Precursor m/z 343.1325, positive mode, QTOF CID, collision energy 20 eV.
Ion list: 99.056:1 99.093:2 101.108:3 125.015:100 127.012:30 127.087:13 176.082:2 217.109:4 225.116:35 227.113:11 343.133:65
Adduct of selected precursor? [M+H]+. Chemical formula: C18H19ClN4O. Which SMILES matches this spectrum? N#Cc1c[nH]c(C(=O)N2CCCN(Cc3ccc(Cl)cc3)CC2)c1.
